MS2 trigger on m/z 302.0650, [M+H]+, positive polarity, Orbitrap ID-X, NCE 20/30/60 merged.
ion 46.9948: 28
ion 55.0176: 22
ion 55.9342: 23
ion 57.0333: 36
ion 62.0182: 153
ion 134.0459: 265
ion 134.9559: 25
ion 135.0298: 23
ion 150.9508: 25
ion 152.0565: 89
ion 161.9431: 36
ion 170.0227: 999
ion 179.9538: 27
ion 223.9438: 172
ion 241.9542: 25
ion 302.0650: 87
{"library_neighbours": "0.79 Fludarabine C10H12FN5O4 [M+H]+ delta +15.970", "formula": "C10H12ClN5O4", "fragments": "170.0227 C5H5ClN5+, 134.0459 C5H4N5+, 57.0333 C3H5O+", "smiles": "Nc1nc(Cl)nc2c1ncn2C1OC(CO)C(O)C1O", "name": "2-Chloroadenosine", "reported_from": "Ophiocordyceps sinensis"}
